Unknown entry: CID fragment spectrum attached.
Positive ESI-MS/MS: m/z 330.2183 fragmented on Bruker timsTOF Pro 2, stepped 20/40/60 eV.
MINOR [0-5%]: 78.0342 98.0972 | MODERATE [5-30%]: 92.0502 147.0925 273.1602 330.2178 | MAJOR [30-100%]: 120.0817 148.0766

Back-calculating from [M+H]+, 330.2183 - 1.0073 yields a neutral mass of 329.2110 Da.
Exam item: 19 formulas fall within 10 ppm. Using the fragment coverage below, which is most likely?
C12H27N9S 0.0 ppm, 43%
C19H27N3O2 +2.1 ppm, 100%
C14H28ClN7 +4.7 ppm, 97%
C12H24FN9O +6.8 ppm, 100%
C17H26F3N3 +9.5 ppm, 51%
Candidate C19H27N3O2 preferred (+2.1 ppm, RDBE 8); candidates such as C12H24FN9O achieve the same coverage only with more heteroatom kinds.
Formulas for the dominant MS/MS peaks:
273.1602 C16H21N2O2+, loss of C3H7N
148.0766 C9H10NO+, loss of C10H18N2O
147.0925 C9H11N2+, loss of C10H17NO2
120.0817 C8H10N+, loss of C11H18N2O2
92.0502 C6H6N+, loss of C13H22N2O2
Formula C19H27N3O2 - structure C=CCNC(=O)C1(NC(=O)CCCc2ccccn2)CCCCC1.
